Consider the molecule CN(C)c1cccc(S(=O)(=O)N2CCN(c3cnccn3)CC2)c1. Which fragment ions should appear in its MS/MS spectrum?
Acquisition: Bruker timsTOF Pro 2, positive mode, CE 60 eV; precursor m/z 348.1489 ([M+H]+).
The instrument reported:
122.072 / 37 C6H8N3+ | 120.056 / 25 C6H6N3+ | 109.064 / 12 | 105.058 / 18 C7H7N+ | 104.050 / 11 C7H6N+ | 96.056 / 100 C4H6N3+ | 91.055 / 12 C7H7+ | 81.046 / 16 C4H5N2+ | 80.037 / 12 C4H4N2+ | 79.030 / 16 C4H3N2+ | 77.039 / 23 C6H5+ | 68.050 / 27 C4H6N+
